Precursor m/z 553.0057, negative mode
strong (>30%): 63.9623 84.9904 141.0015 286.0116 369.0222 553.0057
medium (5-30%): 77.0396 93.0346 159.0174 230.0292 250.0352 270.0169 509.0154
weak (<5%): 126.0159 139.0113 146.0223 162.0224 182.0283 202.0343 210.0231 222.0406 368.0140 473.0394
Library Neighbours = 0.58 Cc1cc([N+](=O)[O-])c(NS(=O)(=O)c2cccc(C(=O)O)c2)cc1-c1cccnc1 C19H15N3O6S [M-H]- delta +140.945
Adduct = [M-H]-
Candidate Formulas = C22H15Cl2F3N6S2 (+0.2 ppm), C18H14ClF3N4O9S (+1.4 ppm), C21H13ClF6N2O5S (-1.5 ppm); 417 CHNOPSFCl formulas within 5 ppm
Formula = C21H13ClF6N2O5S
Smiles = O=C(O)c1ccc(S(=O)(=O)N(Cc2ccc(OC(F)(F)F)cc2)c2ncc(C(F)(F)F)cc2Cl)cc1
Instrument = Orbitrap ID-X, MSn scans merged into one pseudo-MS2
Collision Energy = stepped or merged NCE 20/30/40/60
